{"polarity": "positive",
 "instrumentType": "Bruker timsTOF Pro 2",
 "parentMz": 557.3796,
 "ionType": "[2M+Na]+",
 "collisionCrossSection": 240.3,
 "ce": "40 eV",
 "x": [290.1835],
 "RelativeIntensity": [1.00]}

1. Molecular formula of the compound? C14H25N3O2
2. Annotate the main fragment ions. 290.1835 C14H25N3NaO2+
